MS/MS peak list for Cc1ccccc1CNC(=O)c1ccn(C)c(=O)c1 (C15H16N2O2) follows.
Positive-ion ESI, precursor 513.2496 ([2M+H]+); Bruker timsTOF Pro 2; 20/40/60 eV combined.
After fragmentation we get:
30-100%	257.1290
5-30%	105.0698
0-5%	86.0978 106.0781 136.0397 153.0675 154.0743
